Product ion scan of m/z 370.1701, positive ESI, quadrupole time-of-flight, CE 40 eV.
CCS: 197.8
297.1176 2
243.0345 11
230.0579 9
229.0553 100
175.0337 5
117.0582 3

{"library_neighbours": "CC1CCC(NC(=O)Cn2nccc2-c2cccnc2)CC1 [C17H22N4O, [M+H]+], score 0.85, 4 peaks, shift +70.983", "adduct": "[M+H]+", "neutral_mass": "369.1623", "formula": "C19H23N5OS", "smiles": "CN(C)C(=O)C1(CNc2nn3cc(-c4ccccc4)nc3s2)CCCC1"}
